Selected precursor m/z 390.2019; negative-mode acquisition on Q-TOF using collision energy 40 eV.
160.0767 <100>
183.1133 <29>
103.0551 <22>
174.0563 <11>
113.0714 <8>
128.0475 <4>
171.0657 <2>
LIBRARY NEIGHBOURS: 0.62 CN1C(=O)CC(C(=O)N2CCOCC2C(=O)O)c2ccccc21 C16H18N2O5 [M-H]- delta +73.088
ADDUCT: [M+HCOO]-
NEUTRAL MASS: 345.2052
FORMULA: C19H27N3O3
PRECURSOR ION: C20H28N3O5-
SMILES: CNC(=O)c1cccc(CCNC(=O)NC2CCOC(C3CC3)C2)c1
NAME: 3-(2-{[(2-cyclopropyloxan-4-yl)carbamoyl]amino}ethyl)-N-methylbenzamide
